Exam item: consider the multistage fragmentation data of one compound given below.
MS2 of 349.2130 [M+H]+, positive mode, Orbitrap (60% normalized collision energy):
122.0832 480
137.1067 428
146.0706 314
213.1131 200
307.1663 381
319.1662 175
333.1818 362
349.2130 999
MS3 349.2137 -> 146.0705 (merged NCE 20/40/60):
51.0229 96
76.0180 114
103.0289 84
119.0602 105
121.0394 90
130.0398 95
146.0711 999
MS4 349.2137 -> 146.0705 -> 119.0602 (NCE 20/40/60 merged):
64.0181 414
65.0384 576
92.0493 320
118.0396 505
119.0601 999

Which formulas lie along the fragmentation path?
C20H25N6+ -(C12H17N3)-> C8H8N3+ -(CHN)-> C7H7N2+
1. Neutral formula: C20H24N6
2. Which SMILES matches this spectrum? CC(C)(C)c1ccc(N2CC3CN(c4ccc(C#N)nc4)CC3C2)nn1
